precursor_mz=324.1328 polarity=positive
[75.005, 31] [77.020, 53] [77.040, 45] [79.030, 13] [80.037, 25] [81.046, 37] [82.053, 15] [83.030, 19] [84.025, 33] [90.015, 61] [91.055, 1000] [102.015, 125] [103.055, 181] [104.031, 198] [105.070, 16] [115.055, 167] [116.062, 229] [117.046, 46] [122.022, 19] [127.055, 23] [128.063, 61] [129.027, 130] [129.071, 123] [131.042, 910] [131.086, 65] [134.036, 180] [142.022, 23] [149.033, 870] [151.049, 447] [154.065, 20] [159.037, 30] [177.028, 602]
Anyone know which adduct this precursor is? [M+H]+. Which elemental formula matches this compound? C16H16F3N3O. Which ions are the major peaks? 177.028 C6H4F3N2O+, 151.049 C5H6F3N2+, 149.033 C5H4F3N2+, 103.055 C8H7+, 91.055 C7H7+. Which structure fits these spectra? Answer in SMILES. Cn1ncc(C(F)(F)F)c1C(=O)NCC1(c2ccccc2)CC1. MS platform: Bruker timsTOF Pro 2. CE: 60 eV. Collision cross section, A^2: 169.3.
